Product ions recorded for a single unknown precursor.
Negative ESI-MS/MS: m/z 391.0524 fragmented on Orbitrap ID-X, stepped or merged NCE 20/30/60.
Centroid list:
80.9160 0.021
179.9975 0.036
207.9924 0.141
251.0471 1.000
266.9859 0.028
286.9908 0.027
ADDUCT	[M-H]-
FORMULA	C18H17ClN2O4S
SMILES	CCCCc1cc(=O)oc2cc(OCC(=O)Nc3nccs3)c(Cl)cc12
